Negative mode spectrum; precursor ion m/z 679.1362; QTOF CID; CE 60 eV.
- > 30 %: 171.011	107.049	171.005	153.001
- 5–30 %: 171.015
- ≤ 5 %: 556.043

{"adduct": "[2M-H]-", "formula": "C14H16N2O6S", "fragments": "171.011 C7H7O3S-, 153.001 C7H5O2S-, 107.049 C7H7O-", "smiles": "CCc1noc(C)c1NS(=O)(=O)c1ccc(OC)c(C(=O)O)c1"}
